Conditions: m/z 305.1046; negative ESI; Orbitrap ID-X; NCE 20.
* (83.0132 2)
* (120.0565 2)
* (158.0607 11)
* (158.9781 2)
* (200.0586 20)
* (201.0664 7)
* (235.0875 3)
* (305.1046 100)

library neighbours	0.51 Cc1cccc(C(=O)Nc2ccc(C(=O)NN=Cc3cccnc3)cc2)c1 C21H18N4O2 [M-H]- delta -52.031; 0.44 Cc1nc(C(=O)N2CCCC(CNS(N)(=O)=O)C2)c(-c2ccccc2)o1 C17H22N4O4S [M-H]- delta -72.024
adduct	[M-H]-
candidate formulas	C9H16ClFN8O (-0.3 ppm), C17H14N4O2 (+0.7 ppm), C14H23FO2S2 (-1.5 ppm), C11H21F3O4S (+2.0 ppm); 23 CHNOPSFCl formulas within 5 ppm
formula	C17H14N4O2
fragments	201.0664 C11H9N2O2-, 200.0586 C11H8N2O2-, 158.0607 C10H8NO-
smiles	Cc1onc(-c2ccccc2)c1C(=O)NN=Cc1ccncc1
